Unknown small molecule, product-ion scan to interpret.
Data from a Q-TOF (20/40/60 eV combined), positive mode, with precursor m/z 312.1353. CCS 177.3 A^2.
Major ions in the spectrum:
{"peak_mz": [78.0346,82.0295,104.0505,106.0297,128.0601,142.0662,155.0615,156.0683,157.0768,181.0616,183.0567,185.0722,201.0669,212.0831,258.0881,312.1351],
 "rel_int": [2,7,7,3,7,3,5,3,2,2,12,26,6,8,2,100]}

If [M+H]+ is correct, the neutral compound is 312.1353 - 1.0073 = 311.1280 Da.
Filtering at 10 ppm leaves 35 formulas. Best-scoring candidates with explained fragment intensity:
C8H19FN7O3P +3.0 ppm, 84%
C17H17N3O3 +3.3 ppm, 93%
C9H21N5O5S +5.4 ppm, 78%
C11H18N7O2P +6.6 ppm, 87%
C10H14FN9O2 +8.3 ppm, 93%
Equal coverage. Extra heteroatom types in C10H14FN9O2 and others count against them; C17H17N3O3 stands (+3.3 ppm, RDBE 11).
Sub-formulas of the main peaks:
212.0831 C12H10N3O+, loss of C5H8O2
201.0669 C11H9N2O2+, loss of C6H9NO
185.0722 C11H9N2O+, loss of C6H9NO2
183.0567 C11H7N2O+, loss of C6H11NO2
155.0615 C10H7N2+, loss of C7H11NO3
104.0505 C7H6N+, loss of C10H12N2O3
82.0295 C4H4NO+, loss of C13H14N2O2
Answer: C17H17N3O3, O=C(O)CN(C(=O)c1cnc(-c2ccccc2)nc1)C1CCC1
